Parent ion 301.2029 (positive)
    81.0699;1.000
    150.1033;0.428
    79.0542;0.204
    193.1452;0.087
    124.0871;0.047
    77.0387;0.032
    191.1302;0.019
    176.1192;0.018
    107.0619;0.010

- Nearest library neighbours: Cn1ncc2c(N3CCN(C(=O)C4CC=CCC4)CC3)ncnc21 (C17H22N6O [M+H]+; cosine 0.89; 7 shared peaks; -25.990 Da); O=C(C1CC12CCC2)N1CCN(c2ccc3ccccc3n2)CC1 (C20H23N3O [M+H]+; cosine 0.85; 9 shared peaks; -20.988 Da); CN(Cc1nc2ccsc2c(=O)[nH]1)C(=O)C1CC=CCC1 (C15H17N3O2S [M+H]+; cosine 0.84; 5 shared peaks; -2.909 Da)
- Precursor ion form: [M+H]+
- Calculate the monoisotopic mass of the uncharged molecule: 300.1950
- Candidate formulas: C17H24N4O (+2.0 ppm), C15H29N2O2P (-3.5 ppm), C12H24F4N4 (+6.4 ppm), C10H21FN10 (+7.2 ppm), C14H28N4OS (-9.2 ppm); 11 CHNOPSFCl formulas within 10 ppm
- What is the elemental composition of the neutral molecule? C17H24N4O
- What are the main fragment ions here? 193.1452 C10H17N4+; 150.1033 C8H12N3+; 124.0871 C6H10N3+; 81.0699 C6H9+; 79.0542 C6H7+
- Molecular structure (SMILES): Cc1cc(C)nc(N2CCN(C(=O)C3(C)C=CCC3)CC2)n1
- Which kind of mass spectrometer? Bruker timsTOF Pro 2
- Which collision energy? 40 eV
- CCS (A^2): 169.4
